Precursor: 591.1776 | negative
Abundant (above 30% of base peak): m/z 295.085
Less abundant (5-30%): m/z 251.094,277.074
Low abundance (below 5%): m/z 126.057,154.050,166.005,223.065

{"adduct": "[2M-H]-", "formula": "C14H17ClN2O3", "fragments": "295.085 C14H16ClN2O3-; 277.074 C14H14ClN2O2-", "smiles": "C(NC(=O)CN1CCCC1C(=O)O)c1cccc(Cl)c1", "instrument": "Bruker timsTOF Pro 2", "collision_energy": "20/40/60 eV combined", "ccs": "233.4"}
